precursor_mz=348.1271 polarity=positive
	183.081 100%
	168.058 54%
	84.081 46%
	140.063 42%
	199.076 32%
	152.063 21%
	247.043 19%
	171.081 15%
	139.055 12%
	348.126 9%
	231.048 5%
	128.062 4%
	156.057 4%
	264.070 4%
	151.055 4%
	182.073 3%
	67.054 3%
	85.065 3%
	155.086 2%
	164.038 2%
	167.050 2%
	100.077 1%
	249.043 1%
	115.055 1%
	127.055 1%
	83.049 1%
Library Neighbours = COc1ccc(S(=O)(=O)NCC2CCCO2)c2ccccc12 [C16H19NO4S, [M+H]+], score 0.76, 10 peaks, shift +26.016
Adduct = [M+H]+
Formula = C18H21NO4S
Rdbe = 9
Smiles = COc1ccc(-c2ccc(S(=O)(=O)NCC3CCCO3)cc2)cc1
Instrument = Bruker timsTOF Pro 2
Collision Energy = stepped 20/40/60 eV
Ccs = 185.9
